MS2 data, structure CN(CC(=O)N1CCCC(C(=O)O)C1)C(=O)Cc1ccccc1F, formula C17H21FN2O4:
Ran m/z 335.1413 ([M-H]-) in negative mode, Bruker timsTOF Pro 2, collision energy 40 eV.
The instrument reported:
87.057 159 C3H7N2O-
109.046 133 C7H6F-
128.071 754 C6H10NO2-
135.024 43
155.119 999 C8H15N2O-
166.074 31 C8H10N2O2-
199.109 328 C9H15N2O3-
